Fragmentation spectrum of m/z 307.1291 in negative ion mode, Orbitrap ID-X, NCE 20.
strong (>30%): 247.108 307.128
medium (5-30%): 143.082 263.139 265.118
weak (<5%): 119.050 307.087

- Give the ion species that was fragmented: [M-H]-
- State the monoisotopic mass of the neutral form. 308.1372
- Which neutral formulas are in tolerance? C10H21ClN6O3 (0.0 ppm), C15H20N2O5 (-2.7 ppm), C21H18F2 (-4.2 ppm); 13 CHNOPSFCl formulas within 5 ppm
- What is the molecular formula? C15H20N2O5
- Molecular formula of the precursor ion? C15H19N2O5-
- Annotate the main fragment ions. 265.118 C13H17N2O4-, 263.139 C14H19N2O3-, 247.108 C13H15N2O3-, 143.082 C6H11N2O2-, 119.050 C8H7O-
- Which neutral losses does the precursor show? C2H2O (ketene) to 265.118; CO2 (carbon dioxide) to 263.139; C2H4O2 (acetic acid) to 247.108
- Predicted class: Phenols / 1-hydroxy-2-unsubstituted benzenoids
- Structure, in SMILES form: CC(=O)NC(CCC(=O)O)C(=O)NCCc1ccc(O)cc1
